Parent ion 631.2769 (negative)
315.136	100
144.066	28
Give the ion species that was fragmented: [2M-H]-. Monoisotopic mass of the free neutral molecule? 316.1423. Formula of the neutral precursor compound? C17H20N2O4. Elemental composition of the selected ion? C34H39N4O8-. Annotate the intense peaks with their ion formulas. 315.136 C17H19N2O4-, 144.066 C6H10NO3-. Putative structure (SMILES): OC1(C(=O)O)CCN(C(=O)Cn2c(C)cc3ccccc32)CC1. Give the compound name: 4-hydroxy-1-[2-(2-methyl-1H-indol-1-yl)acetyl]piperidine-4-carboxylic acid. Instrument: Bruker timsTOF Pro 2. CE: 20/40/60 eV combined. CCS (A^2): 247.9.
